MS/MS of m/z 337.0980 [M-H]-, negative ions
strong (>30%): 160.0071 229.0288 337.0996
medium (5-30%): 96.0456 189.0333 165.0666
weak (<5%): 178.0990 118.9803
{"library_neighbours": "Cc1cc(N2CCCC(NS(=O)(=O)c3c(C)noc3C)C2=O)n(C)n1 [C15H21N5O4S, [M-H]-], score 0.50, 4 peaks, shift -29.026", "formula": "C14H18N4O4S", "name": "2-(N-methyl-3,5-dimethyl-1,2-oxazole-4-sulfonamido)-N-(5-methylpyridin-2-yl)acetamide", "smiles": "Cc1ccc(NC(=O)CN(C)S(=O)(=O)c2c(C)noc2C)nc1", "instrument": "Bruker timsTOF Pro 2", "collision_energy": "20 eV", "ccs": "173.8"}
